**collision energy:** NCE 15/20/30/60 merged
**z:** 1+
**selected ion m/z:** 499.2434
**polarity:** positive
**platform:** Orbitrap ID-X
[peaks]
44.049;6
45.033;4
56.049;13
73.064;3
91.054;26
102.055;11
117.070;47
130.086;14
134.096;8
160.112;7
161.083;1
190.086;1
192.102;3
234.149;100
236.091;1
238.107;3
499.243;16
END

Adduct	[M+H]+
Neutral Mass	498.2366
Precursor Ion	C27H35N2O7+
Fragments	234.149 C14H20NO2+, 130.086 C6H12NO2+, 117.070 C9H9+, 91.054 C7H7+, 56.049 C3H6N+
Diagnostic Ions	91.054 = benzyl/tropylium
Formula	C27H34N2O7
Rdbe	12
Class	Carboxylic acids and derivatives / Amino acids, peptides, and analogues
Groups	carboxylic acid; ester; amide; methoxy; secondary amine; benzene ring
Smiles	CCOC(=O)C(CCc1ccccc1)NC(C)C(=O)N1Cc2cc(OC)c(OC)cc2CC1C(=O)O
Name	Moexipril
